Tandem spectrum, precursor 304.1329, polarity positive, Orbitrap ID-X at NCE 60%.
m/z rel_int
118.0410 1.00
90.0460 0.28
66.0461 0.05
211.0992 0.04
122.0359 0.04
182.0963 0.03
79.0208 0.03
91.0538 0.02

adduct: [M+H]+
formula: C20H17NO2
groups: amide, benzene ring
smiles: O=C(Nc1ccccc1)c1ccc(COc2ccccc2)cc1
